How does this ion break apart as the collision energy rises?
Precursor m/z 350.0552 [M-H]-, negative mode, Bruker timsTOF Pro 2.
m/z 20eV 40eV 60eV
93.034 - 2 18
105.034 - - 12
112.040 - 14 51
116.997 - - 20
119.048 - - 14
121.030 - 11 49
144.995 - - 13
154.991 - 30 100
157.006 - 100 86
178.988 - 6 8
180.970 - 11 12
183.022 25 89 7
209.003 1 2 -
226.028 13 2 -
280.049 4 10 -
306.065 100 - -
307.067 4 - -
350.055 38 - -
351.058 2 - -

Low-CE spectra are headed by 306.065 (C14H13ClN3O3-); high-CE spectra are headed by 154.991 (C7H4ClO2-).
1. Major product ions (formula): 306.065 C14H13ClN3O3-; 280.049 C12H11ClN3O3-; 226.028 C10H9ClNO3-; 183.022 C9H8ClO2-; 180.970 C8H2ClO3-; 157.006 C7H6ClO2-; 154.991 C7H4ClO2-; 121.030 C7H5O2-
2. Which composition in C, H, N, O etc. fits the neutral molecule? C15H14ClN3O5
3. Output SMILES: O=C(O)Cn1ccc(NC(=O)Cc2cc(Cl)c3c(c2)OCCO3)n1
